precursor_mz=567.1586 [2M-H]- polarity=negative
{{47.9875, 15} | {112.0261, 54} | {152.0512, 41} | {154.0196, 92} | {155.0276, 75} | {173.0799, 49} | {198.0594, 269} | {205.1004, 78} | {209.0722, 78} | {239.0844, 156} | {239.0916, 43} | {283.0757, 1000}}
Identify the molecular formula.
C12H16N2O4S
What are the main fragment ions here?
283.0757 C12H15N2O4S-, 239.0844 C11H15N2O2S-, 155.0276 C6H7N2OS-
Inferred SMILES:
Cc1nc(C(=O)N(CC(=O)O)C2CCOCC2)cs1
Structure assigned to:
2-[1-(2-methyl-1,3-thiazol-4-yl)-N-(oxan-4-yl)formamido]acetic acid
MS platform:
Bruker timsTOF Pro 2
Collision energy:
40 eV
CCS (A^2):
231.8
